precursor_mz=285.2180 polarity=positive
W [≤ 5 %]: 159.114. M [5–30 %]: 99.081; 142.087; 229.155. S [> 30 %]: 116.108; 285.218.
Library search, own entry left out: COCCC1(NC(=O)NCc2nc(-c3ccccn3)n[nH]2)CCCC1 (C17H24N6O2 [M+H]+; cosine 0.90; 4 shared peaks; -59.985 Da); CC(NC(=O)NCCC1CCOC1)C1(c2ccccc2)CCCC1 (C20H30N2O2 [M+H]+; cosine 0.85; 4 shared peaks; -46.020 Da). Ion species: [M+H]+. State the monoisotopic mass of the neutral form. 284.2100. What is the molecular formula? C15H28N2O3. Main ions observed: 229.155 C11H21N2O3+; 142.087 C7H12NO2+; 116.108 C6H14NO+; 99.081 C6H11O+. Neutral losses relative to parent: C4H8 (butene) to 229.155. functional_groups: alcohol, urea, pyrrolidine. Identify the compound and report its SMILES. CC(C)(C)OC1CC(NC(=O)N2CCC(CCO)C2)C1. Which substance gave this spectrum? 3-(2-hydroxyethyl)-N-[(1r,3r)-3-(tert-butoxy)cyclobutyl]pyrrolidine-1-carboxamide. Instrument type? Bruker timsTOF Pro 2. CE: 20 eV. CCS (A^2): 179.4.
